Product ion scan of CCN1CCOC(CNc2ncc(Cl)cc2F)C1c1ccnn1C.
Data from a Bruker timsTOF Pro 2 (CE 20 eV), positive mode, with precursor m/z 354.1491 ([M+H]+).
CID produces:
**abundant (above 30% of base peak)** 125.0713	196.1448
**less abundant (5-30%)** 72.0814	100.0759	159.0122	208.1449	354.1498
**low abundance (below 5%)** 258.0811	309.0925
